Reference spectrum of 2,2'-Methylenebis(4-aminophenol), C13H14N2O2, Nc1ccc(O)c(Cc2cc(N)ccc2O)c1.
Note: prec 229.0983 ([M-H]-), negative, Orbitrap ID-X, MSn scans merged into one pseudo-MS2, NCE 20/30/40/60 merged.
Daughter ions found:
strong (>30%): 107.0376 [C6H5NO-] 108.0454 [C6H6NO-] 229.0983 [C13H13N2O2-]
medium (5-30%): 93.0345 [C6H5O-] 120.0454 [C7H6NO-]
weak (<5%): 78.0348 [C5H4N-]
